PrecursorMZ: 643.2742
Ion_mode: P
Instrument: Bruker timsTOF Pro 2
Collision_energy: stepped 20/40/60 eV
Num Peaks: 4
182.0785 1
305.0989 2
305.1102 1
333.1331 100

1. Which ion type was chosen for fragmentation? [2M+Na]+
2. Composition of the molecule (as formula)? C17H18N4O2
3. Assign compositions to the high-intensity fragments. 333.1331 C17H18N4NaO2+
